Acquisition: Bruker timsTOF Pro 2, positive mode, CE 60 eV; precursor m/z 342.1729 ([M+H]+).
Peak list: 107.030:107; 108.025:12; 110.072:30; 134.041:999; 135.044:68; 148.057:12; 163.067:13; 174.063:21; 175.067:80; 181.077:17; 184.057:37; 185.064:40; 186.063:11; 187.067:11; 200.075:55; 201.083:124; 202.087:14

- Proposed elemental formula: C18H20FN5O
- IHD? 11
- Assigned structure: COC1CC(c2nc(C3CC3)n[nH]2)N(Cc2ccc(F)cc2C#N)C1
